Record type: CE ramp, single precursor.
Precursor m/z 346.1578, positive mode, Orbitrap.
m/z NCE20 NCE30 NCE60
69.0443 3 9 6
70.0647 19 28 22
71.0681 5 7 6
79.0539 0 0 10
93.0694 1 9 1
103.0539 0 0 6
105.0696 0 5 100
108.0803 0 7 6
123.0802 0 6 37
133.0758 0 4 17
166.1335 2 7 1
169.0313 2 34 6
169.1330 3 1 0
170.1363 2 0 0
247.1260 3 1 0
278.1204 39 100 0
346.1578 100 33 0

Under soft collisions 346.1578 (C18H24N3O2S+) leads; under hard collisions 105.0696 (C8H9+) leads.
ADDUCT	[M+H]+
FRAGMENTS	278.1204 C15H20NO2S+, 169.0313 C8H9O2S+, 133.0758 C8H9N2+, 105.0696 C8H9+, 79.0539 C6H7+, 70.0647 C4H8N+
FORMULA	C18H23N3O2S
SMILES	Cc1ccc(S(=O)(=O)N2C3CCC2CC(n2ccnc2)C3)c(C)c1
